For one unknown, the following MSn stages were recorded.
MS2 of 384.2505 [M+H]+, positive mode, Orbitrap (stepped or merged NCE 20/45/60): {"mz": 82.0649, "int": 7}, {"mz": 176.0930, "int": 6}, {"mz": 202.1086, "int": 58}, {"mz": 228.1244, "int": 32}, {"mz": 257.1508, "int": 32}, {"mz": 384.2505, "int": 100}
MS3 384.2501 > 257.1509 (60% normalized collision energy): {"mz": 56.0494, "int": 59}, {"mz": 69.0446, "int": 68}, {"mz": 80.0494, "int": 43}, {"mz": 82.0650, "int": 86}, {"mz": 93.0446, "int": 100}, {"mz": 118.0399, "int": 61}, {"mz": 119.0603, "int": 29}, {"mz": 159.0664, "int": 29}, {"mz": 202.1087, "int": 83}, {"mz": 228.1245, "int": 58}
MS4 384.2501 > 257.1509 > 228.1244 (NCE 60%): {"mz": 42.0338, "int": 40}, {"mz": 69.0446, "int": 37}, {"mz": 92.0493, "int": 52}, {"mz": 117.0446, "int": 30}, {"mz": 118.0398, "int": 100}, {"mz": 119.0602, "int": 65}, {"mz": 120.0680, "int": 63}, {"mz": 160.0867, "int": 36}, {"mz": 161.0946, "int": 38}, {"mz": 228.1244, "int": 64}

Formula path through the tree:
C20H30N7O+ -(C7H13NO)-> C13H17N6+ -(CH3N)-> C12H14N5+
{"formula": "C20H29N7O", "smiles": "Cc1nc(N2CCN(CC(=O)N3CCC(C)CC3)CC2)cc(-n2cccn2)n1"}
